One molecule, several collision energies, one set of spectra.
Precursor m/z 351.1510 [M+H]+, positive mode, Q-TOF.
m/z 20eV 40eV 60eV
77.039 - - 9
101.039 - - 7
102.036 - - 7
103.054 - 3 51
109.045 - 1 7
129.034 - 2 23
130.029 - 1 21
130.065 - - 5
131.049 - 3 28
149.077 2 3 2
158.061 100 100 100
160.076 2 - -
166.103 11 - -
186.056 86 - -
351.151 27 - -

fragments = 186.056 C11H8NO2+, 166.103 C10H13FN+, 131.049 C9H7O+, 130.029 C8H4NO+, 129.034 C9H5O+, 103.054 C8H7+
formula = C21H19FN2O2
smiles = C=C1c2ccccc2C(=O)N1CC(=O)N1CCCC1c1cccc(F)c1
